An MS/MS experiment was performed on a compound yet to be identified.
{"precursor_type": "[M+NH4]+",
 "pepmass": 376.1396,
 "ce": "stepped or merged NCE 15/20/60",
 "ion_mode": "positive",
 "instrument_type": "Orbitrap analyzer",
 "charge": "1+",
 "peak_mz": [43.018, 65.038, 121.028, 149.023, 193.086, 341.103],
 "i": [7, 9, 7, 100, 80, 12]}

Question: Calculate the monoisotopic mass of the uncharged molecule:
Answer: 358.1053
Question: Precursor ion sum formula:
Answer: C19H22NO7+
Question: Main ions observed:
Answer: 341.103 C19H17O6+; 193.086 C11H13O3+; 149.023 C8H5O3+; 121.028 C7H5O2+; 65.038 C5H5+
Question: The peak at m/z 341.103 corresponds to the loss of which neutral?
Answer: H5NO
Question: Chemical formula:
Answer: C19H18O7
Question: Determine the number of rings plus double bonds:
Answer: 11
Question: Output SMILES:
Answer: CC(=O)c1cc(C(O)C(C)O)ccc1OC(=O)c1ccc2c(c1)OCO2
